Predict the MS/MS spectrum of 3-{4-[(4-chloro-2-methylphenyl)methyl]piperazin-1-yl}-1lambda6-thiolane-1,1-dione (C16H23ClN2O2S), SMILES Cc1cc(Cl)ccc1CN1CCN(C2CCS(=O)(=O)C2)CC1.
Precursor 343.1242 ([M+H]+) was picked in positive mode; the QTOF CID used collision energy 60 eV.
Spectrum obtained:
77.039 26 (C6H5+),
84.068 2 (C4H8N2+),
102.047 4 (C8H6+),
103.054 48 (C8H7+),
104.062 21 (C8H8+),
139.031 100 (C8H8Cl+)
